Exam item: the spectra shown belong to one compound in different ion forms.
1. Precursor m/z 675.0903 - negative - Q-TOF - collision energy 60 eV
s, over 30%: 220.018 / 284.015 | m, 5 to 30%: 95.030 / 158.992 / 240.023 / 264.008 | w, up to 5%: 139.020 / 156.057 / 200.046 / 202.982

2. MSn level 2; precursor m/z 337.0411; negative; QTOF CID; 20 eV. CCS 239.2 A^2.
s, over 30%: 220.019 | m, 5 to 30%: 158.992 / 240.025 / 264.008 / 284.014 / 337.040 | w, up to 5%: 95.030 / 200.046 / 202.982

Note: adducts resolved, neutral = 338.0488 from 675.0903 as [2M-H]-; 338.0484 from 337.0411 as [M-H]-.
Q: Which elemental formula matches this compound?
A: C13H11FN4O4S
Q: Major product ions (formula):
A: from the [M-H]- precursor, 284.014 C10H7FN3O4S-, 264.008 C10H6N3O4S-, 240.025 C9H7FN3O2S-, 220.019 C9H6N3O2S-, 158.992 C6H4FO2S-
Q: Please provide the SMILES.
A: N#CCCn1ccc(NS(=O)(=O)c2ccc(C(=O)O)cc2F)n1
